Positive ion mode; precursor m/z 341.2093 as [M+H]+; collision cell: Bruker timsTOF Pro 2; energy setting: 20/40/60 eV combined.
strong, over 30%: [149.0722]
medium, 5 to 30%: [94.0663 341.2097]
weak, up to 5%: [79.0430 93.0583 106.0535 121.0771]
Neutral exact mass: 340.2012
Molecular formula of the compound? C18H24N6O
Exercise: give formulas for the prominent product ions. 149.0722 C8H9N2O+, 94.0663 C6H8N+
Sum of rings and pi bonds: 10
Elucidated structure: Cc1ccc(NC2CCN(C(=O)c3ccc(N(C)C)nc3)CC2)nn1
Compound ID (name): N-{1-[6-(dimethylamino)pyridine-3-carbonyl]piperidin-4-yl}-6-methylpyridazin-3-amine
